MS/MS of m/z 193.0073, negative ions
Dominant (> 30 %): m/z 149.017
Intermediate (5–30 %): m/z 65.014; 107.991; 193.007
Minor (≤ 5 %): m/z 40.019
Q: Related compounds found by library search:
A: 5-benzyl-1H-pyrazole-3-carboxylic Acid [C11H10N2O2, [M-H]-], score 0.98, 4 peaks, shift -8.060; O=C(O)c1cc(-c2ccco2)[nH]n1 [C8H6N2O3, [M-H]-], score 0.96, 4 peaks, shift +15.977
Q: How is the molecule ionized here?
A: [M-H]-
Q: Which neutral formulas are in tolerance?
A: C7H8ClFO3 (-0.1 ppm), C8H6N2O2S (-2.2 ppm), C5H4F2N2O4 (+3.4 ppm), C8H3F5 (-4.7 ppm); 5 CHNOPSFCl formulas within 5 ppm
Q: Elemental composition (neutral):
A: C8H6N2O2S
Q: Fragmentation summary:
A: 149.017 C7H5N2S-, 65.014 C3HN2-
Q: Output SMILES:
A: O=C(O)c1cc(-c2cccs2)[nH]n1
Q: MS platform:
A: Orbitrap ID-X
Q: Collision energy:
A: NCE 15
